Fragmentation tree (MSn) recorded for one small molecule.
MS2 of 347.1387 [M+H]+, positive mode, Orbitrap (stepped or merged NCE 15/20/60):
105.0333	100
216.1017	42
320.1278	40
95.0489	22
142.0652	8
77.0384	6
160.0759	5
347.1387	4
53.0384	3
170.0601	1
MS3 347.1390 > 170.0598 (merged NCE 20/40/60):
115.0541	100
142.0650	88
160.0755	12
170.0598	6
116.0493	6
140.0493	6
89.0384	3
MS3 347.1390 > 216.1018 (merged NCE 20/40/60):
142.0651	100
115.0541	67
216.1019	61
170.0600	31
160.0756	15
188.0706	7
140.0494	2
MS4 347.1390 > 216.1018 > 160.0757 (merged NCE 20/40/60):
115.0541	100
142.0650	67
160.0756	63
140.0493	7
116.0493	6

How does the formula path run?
C21H19N2O3+ -(C10H11NO2)-> C11H8NO+
C21H19N2O3+ -(C8H5NO)-> C13H14NO2+ -(C3H4O)-> C10H10NO+
- Suggest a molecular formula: C21H18N2O3
- In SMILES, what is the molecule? c1cccc(C(=O)N2C=Cc3ccccc3C2(C#N)CC(=O)OCC)c1
